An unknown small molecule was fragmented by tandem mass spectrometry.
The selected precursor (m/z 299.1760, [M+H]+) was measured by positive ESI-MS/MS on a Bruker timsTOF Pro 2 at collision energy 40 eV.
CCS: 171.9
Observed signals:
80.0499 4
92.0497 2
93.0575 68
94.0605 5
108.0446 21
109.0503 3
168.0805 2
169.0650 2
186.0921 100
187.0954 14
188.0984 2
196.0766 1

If [M+H]+ is correct, the neutral compound is 299.1760 - 1.0073 = 298.1687 Da.
Candidates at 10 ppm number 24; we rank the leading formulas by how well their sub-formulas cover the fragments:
C11H19FN8O +7.2 ppm, 91%
C13H23ClN6 +4.9 ppm, 90%
C18H22N2O2 +2.0 ppm, 89%
C11H22N8S -0.3 ppm, 80%
C8H20F2N8O2 +3.3 ppm, 80%
Fragment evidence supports C18H22N2O2 and C11H19FN8O equally; accepted formula C18H22N2O2 at +2.0 ppm with RDBE 9.
Proposed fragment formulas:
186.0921 C12H12NO+, loss of C6H11NO
108.0446 C6H6NO+, loss of C12H17NO
93.0575 C6H7N+, loss of C12H16NO2
80.0499 C5H6N+, loss of C13H17NO2
Annotation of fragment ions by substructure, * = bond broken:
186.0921 *Nc1ccccc1Oc1ccccc1
108.0446 *Nc1ccccc1O*
93.0575 *Nc1ccccc1*
Everything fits CC(C)(C)NCC(=O)Nc1ccccc1Oc1ccccc1, a C18H22N2O2 molecule.
